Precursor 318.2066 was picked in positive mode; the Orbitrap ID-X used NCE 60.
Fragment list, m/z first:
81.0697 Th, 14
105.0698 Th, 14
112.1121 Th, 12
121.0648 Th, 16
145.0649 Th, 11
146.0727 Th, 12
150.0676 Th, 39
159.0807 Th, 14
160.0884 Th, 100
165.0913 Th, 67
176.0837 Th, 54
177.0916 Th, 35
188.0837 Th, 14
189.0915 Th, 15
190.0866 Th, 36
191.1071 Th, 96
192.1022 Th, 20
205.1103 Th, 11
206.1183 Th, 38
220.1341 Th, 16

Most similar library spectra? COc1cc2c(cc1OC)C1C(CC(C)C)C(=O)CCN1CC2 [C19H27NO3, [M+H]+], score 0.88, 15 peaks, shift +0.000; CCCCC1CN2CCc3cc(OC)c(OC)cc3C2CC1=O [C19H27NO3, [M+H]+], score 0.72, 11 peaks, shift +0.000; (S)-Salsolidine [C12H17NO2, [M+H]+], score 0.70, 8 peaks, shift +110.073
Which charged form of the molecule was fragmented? [M+H]+
Monoisotopic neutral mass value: 317.1991
Elemental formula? C19H27NO3
Which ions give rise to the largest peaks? 191.1071 C12H15O2+, 165.0913 C10H13O2+, 160.0884 C11H12O+
Diagnostic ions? 121.0648 = methoxybenzyl
Based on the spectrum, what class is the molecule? Tetrahydroisoquinolines
Candidate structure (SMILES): COc1cc2c(cc1OC)C1CC(=O)C(CC(C)C)CN1CC2
